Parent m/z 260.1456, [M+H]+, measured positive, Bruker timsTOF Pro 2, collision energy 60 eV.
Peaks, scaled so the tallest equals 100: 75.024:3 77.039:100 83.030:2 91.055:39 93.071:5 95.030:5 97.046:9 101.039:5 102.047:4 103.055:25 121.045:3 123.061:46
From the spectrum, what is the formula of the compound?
C16H18FNO
Known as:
[4-({[(4-fluoro-3-methylphenyl)methyl]amino}methyl)phenyl]methanol
Deduced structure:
Cc1cc(CNCc2ccc(CO)cc2)ccc1F
